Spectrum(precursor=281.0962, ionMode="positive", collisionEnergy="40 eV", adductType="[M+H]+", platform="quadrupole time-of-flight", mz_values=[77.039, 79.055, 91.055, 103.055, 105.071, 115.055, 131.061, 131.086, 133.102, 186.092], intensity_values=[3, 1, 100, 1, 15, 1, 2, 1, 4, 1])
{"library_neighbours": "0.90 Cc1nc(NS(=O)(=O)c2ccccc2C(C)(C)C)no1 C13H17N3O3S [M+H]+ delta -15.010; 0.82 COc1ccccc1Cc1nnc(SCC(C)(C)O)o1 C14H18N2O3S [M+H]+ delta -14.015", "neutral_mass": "280.0882", "formula": "C13H16N2O3S", "diagnostic_ions": "77.039 = phenyl", "rdbe": "7", "smiles": "CC(C)(C)c1ccccc1S(=O)(=O)Nc1ccon1"}
